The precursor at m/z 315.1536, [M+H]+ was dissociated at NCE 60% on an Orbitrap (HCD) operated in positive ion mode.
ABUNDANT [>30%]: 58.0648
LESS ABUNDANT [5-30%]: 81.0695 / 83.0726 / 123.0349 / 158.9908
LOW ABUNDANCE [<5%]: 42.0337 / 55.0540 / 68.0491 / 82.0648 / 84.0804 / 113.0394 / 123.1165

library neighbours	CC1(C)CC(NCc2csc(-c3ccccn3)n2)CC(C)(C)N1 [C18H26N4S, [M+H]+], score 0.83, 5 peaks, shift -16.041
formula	C15H23FN2O2S
fragments	158.9908 C6H4FO2S+; 83.0726 C5H9N+; 81.0695 C6H9+; 58.0648 C3H8N+; 55.0540 C4H7+
smiles	C1(C)(C)CC(NS(=O)(=O)c2ccccc2F)CC(C)(C)N1
